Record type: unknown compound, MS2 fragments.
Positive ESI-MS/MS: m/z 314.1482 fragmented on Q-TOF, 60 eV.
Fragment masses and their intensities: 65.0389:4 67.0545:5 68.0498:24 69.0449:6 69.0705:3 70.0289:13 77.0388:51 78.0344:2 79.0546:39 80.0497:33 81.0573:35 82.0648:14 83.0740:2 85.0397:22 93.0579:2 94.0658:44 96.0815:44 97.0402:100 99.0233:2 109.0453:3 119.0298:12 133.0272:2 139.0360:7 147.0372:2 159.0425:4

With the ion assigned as [M+H]+, the free molecule has mass 314.1482 - 1.0073 = 313.1409.
34 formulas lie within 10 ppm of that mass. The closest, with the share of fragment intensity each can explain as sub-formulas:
C10H16FN9O2 -0.6 ppm, 100%
C11H20N7O2P -2.2 ppm, 99%
C15H18F3N3O +2.3 ppm, 100%
C14H20FN3O4 -9.1 ppm, 98%
Tie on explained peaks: C15H18F3N3O vs C10H16FN9O2. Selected C15H18F3N3O at +2.3 ppm, RDBE 7.
Explaining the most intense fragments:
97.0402 C4H5N2O+, loss of C11H14F3N
96.0815 C6H10N+, loss of C9H9F3N2O
85.0397 C3H5N2O+, loss of C12H14F3N
82.0648 C5H8N+, loss of C10H11F3N2O
81.0573 C5H7N+, loss of C10H12F3N2O
80.0497 C5H6N+, loss of C10H13F3N2O
79.0546 C6H7+, loss of C9H12F3N3O
77.0388 C6H5+, loss of C9H14F3N3O; phenyl
68.0498 C4H6N+, loss of C11H13F3N2O
Rough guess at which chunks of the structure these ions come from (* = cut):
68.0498 *C1CCC1(*)N
The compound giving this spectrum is rac-(1R,5S)-1-amino-N-[2-(3,4,5-trifluorophenyl)ethyl]-3-azabicyclo[3.2.0]heptane-3-carboxamide, C15H18F3N3O, SMILES NC12CCC1CN(C(=O)NCCc1cc(F)c(F)c(F)c1)C2.
